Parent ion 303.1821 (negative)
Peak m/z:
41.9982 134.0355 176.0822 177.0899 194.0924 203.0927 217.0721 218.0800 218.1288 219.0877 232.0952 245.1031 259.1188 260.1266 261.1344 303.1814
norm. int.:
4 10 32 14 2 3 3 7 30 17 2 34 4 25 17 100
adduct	[M-H]-
neutral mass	304.1899
formula	C16H24N4O2
diagnostic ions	41.9982 = cyanate
rdbe	7
groups	imidazole, pyrimidine
smiles	CCCn1c(=O)c2[nH]c(C3CCCC3)nc2n(CCC)c1=O
name	1,3-dipropyl-8-cyclopentylxanthine [dpcpx]
instrument	Orbitrap ID-X, MSn scans merged into one pseudo-MS2
collision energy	stepped or merged NCE 20/40/60
